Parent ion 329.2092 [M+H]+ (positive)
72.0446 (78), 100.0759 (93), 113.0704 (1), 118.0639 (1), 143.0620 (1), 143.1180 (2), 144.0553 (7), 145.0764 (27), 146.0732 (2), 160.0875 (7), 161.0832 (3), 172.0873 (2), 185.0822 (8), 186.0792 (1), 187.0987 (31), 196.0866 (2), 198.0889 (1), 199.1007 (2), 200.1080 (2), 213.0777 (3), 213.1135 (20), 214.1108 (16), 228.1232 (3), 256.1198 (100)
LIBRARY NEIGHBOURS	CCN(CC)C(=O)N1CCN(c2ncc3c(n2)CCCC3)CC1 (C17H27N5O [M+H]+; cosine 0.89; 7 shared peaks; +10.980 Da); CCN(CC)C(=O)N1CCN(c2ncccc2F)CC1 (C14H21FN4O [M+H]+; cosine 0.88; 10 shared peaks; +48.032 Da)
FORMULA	C17H24N6O
FRAGMENTS	256.1198 C13H14N5O+; 214.1108 C11H12N5+; 213.1135 C12H13N4+; 187.0987 C10H11N4+; 185.0822 C10H9N4+; 144.0553 C8H6N3+; 100.0759 C5H10NO+; 72.0446 C3H6NO+
GROUPS	urea; benzene ring; piperazine; pyrimidine
SMILES	CCN(CC)C(=O)N1CCN(c2nc(N)c3ccccc3n2)CC1
NAME	4-(4-aminoquinazolin-2-yl)-N,N-diethylpiperazine-1-carboxamide
INSTRUMENT	Bruker timsTOF Pro 2
COLLISION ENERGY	40 eV
CCS	174.2
